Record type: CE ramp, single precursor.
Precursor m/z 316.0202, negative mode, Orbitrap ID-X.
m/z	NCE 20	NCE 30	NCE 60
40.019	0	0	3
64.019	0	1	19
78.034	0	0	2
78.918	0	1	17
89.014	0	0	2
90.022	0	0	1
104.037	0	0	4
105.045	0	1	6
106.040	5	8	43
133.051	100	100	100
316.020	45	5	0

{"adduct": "[M-H]-", "fragments": "133.051 C6H5N4-; 78.918 Br-", "formula": "C13H12BrN5", "smiles": "Cc1nnc2ccc(NCc3ccc(Br)cc3)nn12"}
